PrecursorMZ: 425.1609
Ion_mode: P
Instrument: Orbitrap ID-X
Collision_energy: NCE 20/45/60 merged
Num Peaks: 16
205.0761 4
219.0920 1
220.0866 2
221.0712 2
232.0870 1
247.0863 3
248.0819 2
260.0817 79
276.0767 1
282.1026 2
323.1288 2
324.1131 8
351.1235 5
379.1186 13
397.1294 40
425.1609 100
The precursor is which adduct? [M+H]+
Formula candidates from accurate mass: C25H20N4O3 (+0.2 ppm), C21H25FO8 (+0.7 ppm), C20H21ClN8O (+2.2 ppm), C20H20F4N4O2 (+3.3 ppm), C16H27Cl2FN6O2 (-4.8 ppm); 100 CHNOPSFCl formulas within 5 ppm
Formula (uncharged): C25H20N4O3
Main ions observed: 397.1294 C23H17N4O3+, 379.1186 C23H15N4O2+, 351.1235 C22H15N4O+, 260.0817 C16H10N3O+
Annotation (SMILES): CCOC(=O)c1cccc(NC(=O)c2cnc(-c3ccccc3)nc2-c2ccncc2)c1
What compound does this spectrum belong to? ETHYL 3-[2-PHENYL-4-(PYRIDIN-4-YL)PYRIMIDINE-5-AMIDO]BENZOATE
